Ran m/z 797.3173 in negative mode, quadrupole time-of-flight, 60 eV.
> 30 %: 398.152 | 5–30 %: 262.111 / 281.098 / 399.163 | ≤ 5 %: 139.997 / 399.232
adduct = [2M-H]-
formula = C21H25N3O3S
precursor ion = C42H49N6O6S2-
rdbe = 11
smiles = CCN(CC)S(=O)(=O)c1ccc(C(C)NC(=O)c2cc3ccccc3[nH]2)cc1
name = N-{1-[4-(diethylsulfamoyl)phenyl]ethyl}-1H-indole-2-carboxamide
